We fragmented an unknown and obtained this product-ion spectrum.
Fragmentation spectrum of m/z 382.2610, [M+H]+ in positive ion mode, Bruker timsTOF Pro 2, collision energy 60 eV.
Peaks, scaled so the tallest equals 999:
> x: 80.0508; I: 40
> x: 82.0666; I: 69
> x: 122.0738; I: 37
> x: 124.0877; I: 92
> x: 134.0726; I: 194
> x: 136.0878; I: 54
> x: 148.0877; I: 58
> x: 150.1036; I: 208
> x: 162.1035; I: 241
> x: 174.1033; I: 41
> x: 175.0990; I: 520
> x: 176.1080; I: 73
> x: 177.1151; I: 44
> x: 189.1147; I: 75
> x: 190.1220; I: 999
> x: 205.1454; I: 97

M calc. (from [M+H]+): 382.2610 - 1.0073 = 381.2537 Da
Elemental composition C22H31N5O (+2.3 ppm, RDBE 10), picked from 24 formulas within 10 ppm.
With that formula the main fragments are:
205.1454 C11H17N4+, loss of C11H15NO
190.1220 C12H16NO+, loss of C10H16N4
175.0990 C9H11N4+, loss of C13H21NO
162.1035 C9H12N3+, loss of C13H20N2O
150.1036 C8H12N3+, loss of C14H20N2O
134.0726 C7H8N3+, loss of C15H24N2O
124.0877 C6H10N3+, loss of C16H22N2O
In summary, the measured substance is CC(C)N(Cc1ccccc1)C(=O)CN1CCN(c2cc(C3CC3)n[nH]2)CC1, of composition C22H31N5O.
